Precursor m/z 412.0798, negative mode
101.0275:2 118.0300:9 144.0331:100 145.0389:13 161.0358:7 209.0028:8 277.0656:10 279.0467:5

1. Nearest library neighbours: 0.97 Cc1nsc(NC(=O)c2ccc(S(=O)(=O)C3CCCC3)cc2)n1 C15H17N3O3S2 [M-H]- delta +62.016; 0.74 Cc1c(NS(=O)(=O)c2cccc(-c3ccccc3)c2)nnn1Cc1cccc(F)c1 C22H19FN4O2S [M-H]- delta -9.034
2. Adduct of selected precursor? [M-H]-
3. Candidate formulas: C20H19N3O3S2 (+0.7 ppm), C12H18ClF6N5S (-1.2 ppm), C17H20ClF4NO2S (+7.6 ppm); 221 CHNOPSFCl formulas within 10 ppm
4. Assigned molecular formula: C20H19N3O3S2
5. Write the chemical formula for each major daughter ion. 118.0300 C7H4NO-
6. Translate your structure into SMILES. O=C(Nc1nc(-c2ccccc2)ns1)c1ccc(S(=O)(=O)C2CCCC2)cc1
7. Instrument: Bruker timsTOF Pro 2
8. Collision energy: 60 eV
9. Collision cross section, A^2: 205.7
